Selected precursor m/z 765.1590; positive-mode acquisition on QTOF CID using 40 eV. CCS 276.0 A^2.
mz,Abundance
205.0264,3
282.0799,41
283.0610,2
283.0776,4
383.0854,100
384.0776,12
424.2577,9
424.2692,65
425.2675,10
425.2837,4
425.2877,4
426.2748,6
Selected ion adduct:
[2M+H]+
Q: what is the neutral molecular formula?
C15H18N4O4S2
Predicted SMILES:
CC1CN(S(=O)(=O)c2ccc(C(=O)Nc3nncs3)cc2)CC(C)O1
